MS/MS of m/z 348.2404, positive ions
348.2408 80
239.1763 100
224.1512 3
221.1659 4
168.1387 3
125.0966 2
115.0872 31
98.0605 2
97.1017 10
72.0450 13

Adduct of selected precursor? [M+H]+
From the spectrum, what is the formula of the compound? C18H29N5O2
Assign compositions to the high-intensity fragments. 239.1763 C13H23N2O2+, 221.1659 C13H21N2O+, 115.0872 C5H11N2O+, 97.1017 C7H13+, 72.0450 C3H6NO+
Number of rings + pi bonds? 7
In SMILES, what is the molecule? CC(NC(=O)CC1CCCCC1)C(=O)NCCn1cnnc1C1CC1
Instrument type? Bruker timsTOF Pro 2
Energy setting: stepped 20/40/60 eV
CCS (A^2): 185.4
